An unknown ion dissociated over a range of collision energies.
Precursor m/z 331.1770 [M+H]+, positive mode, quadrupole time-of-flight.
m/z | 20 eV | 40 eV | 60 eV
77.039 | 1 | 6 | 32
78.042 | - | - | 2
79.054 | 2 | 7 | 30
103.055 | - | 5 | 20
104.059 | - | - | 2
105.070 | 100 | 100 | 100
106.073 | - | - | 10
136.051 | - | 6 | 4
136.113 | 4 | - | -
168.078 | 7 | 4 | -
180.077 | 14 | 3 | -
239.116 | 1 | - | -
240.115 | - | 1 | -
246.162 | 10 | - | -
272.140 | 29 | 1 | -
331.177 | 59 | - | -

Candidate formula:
C17H22N4O3
Any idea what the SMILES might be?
COCCn1ccc(NC(=O)C(=O)N(C)Cc2cccc(C)c2)n1
